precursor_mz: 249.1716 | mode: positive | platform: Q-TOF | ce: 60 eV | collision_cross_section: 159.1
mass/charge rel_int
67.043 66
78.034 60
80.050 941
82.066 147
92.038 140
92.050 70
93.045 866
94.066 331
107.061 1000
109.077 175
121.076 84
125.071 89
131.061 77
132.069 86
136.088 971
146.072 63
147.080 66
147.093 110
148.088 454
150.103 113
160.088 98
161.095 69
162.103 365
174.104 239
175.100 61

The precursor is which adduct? [M+H]+. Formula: C13H20N4O. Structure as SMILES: Cc1cnc(N2CC3OCCN(C)C3C2)nc1C.
